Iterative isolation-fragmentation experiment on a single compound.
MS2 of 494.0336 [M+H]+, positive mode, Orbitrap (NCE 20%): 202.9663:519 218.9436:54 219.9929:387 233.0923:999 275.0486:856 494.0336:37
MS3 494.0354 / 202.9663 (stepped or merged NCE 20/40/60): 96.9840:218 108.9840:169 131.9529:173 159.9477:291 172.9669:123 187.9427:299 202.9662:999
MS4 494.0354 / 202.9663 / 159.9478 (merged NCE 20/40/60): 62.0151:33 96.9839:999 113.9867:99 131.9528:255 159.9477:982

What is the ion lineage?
C21H18Cl2N3O5S+, minus C13H13N3O3S gives C8H5Cl2O2+, minus C2H3O gives C6H2Cl2O+
1. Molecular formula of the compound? C21H17Cl2N3O5S
2. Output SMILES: COc1ccc(NC(=O)c2ccco2)cc1NC(=S)NC(=O)c1cc(Cl)cc(Cl)c1OC
